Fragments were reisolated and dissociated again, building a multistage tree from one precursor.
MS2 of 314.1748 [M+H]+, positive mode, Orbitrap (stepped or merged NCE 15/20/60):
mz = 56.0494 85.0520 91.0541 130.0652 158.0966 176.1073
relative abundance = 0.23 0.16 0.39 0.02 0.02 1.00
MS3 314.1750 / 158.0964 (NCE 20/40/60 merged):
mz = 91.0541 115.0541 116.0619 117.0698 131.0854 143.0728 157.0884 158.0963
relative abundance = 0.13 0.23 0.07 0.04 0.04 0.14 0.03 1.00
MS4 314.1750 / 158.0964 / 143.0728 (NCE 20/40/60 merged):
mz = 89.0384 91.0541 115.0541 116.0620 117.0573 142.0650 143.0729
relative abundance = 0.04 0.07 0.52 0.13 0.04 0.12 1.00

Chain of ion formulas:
C19H24NO3+, minus C8H12O3 gives C11H12N+, minus CH3 gives C10H9N+
Molecular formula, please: C19H23NO3. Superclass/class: Benzenoids / Phenol ethers. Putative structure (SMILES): CCOc1ccccc1OC(c1ccccc1)C1CNCCO1. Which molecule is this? Reboxetine.
